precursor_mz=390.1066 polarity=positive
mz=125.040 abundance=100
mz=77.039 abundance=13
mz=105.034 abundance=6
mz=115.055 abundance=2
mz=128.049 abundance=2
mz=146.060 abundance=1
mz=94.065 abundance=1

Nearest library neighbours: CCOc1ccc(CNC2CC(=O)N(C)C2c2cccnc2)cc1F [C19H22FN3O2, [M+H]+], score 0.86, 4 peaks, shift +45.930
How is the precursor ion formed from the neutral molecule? [M+H]+
Monoisotopic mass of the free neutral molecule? 389.0987
Formula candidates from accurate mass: C19H14F3N3O3 (+1.5 ppm), C15H16N7O4P (-2.1 ppm), C11H21F2N5O4S2 (-2.5 ppm), C10H20ClF4N3O6 (+4.2 ppm); 156 CHNOPSFCl formulas within 10 ppm
Assigned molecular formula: C19H14F3N3O3
Best-matching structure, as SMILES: C(=O)(NCc1ccc(OC(F)F)c(F)c1)c1ccc(=O)n(-c2ccccc2)n1
MS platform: Bruker timsTOF Pro 2
Which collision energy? 60 eV
CCS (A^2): 194.4
